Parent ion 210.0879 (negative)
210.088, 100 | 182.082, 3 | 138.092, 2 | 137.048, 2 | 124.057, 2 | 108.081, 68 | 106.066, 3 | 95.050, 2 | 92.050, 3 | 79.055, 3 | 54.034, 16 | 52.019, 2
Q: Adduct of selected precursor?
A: [M-H]-
Q: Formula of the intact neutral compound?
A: C9H13N3O3
Q: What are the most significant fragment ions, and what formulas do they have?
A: 79.055 C6H7-
Q: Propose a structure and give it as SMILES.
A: Cn1cc(C2OCCCC2C(=O)O)nn1
Q: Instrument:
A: Orbitrap ID-X
Q: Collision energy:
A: stepped or merged NCE 20/30/60
